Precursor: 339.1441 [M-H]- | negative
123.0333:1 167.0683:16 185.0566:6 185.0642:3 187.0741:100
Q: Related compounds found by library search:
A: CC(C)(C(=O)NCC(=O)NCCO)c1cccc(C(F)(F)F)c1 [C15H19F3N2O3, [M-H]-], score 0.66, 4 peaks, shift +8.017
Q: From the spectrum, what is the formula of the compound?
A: C16H19F3N4O
Q: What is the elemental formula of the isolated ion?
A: C16H18F3N4O-
Q: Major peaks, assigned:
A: 187.0741 C10H10F3-; 185.0566 C10H8F3-; 167.0683 C10H9F2-
Q: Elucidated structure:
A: CCn1cnnc1CNC(=O)C(C)(C)c1cccc(C(F)(F)F)c1
Q: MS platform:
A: Bruker timsTOF Pro 2
Q: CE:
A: 40 eV
Q: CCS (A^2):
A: 177.1
